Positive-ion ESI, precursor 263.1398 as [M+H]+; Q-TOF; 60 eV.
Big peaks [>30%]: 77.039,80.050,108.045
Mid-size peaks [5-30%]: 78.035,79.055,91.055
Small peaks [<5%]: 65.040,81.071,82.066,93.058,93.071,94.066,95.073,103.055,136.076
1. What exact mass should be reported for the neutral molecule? 262.1317
2. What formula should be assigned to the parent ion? C14H19N2O3+
3. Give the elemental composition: C14H18N2O3
4. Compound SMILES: Cn1cccc1C(=O)N1CCC2(CC1)CC2C(=O)O
